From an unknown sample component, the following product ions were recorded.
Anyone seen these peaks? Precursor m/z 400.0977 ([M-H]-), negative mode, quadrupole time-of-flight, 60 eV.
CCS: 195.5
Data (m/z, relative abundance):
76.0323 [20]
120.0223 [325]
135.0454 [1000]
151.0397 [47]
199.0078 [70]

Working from [M-H]-: M = 400.0977 + 1.0073 = 401.1050 Da.
Mass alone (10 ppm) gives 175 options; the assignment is C19H19N3O5S, error +1.1 ppm, RDBE 12.
Fragment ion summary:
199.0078 C8H7O4S-, loss of C11H11N3O
135.0454 C8H7O2-, loss of C11H11N3O3S
Which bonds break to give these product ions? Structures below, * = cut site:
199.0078 *S(=O)(=O)c1cccc(C(=O)OC)c1
135.0454 *c1cccc(C(=O)OC)c1
The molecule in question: methyl 3-[(1,5-dimethyl-3-oxo-2-phenyl-2,3-dihydro-1H-pyrazol-4-yl)sulfamoyl]benzoate (C19H19N3O5S), SMILES COC(=O)c1cccc(S(=O)(=O)Nc2c(C)n(C)n(-c3ccccc3)c2=O)c1.
